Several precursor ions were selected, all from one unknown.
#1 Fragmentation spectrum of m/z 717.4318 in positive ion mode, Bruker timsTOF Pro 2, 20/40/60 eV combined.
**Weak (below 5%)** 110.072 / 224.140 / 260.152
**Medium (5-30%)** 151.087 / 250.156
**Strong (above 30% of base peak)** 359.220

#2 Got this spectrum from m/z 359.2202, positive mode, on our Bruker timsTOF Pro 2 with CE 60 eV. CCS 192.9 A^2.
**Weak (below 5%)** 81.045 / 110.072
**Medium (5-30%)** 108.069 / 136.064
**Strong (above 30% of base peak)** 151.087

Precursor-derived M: 358.2123 from 717.4318 as [2M+H]+; 358.2129 from 359.2202 as [M+H]+.
FORMULA: C18H26N6O2
FRAGMENTS: from the [M+H]+ precursor, 151.087 C8H11N2O+, 108.069 C6H8N2+
SMILES: COC1CC(c2nnc3n2CCC3)N(C(=O)c2cc(C(C)C)n(C)n2)C1
